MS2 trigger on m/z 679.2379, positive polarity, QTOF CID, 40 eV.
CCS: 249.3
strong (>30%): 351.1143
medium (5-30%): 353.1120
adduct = [2M+Na]+
neutral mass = 328.1245
formula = C18H20N2O2S
precursor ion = C36H40N4NaO4S2+
